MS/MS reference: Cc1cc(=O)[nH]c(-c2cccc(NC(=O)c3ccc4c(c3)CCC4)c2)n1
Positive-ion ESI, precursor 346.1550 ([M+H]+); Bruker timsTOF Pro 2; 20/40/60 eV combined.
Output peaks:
346.156=1000 C21H20N3O2+
145.066=825 C10H9O+
117.070=354 C9H9+
115.055=249 C9H7+
91.055=134 C7H7+
84.045=58
CCS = 194.1
